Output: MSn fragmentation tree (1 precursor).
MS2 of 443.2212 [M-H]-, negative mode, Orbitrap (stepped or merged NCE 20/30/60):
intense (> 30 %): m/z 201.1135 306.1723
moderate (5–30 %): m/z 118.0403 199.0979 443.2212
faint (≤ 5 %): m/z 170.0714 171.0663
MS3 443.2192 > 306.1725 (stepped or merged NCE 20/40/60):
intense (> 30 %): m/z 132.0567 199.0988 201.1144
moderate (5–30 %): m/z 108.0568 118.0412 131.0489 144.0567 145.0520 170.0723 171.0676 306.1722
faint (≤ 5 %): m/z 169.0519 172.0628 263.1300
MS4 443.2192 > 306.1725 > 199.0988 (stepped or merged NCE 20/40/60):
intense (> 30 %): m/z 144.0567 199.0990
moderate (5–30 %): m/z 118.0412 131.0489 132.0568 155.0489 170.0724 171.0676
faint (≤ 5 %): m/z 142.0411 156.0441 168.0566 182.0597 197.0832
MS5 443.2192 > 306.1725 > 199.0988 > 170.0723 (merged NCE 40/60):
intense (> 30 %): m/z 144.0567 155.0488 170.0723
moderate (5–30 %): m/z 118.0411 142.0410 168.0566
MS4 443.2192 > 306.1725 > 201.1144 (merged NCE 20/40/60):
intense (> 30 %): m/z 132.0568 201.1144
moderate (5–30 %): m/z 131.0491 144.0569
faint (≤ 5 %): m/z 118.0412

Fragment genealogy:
C25H27N6O2- -(C7H7NO2)-> C18H20N5- -(C7H9N)-> C11H11N4- -(CH3N)-> C10H8N3-
C25H27N6O2- -(C7H7NO2)-> C18H20N5- -(C7H7N)-> C11H13N4-
Molecular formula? C25H28N6O2
Assigned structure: Cc1noc(C)c1CC(=O)N1CCCC2(C1)Nc1cccnc1N=C2NCc1ccccc1
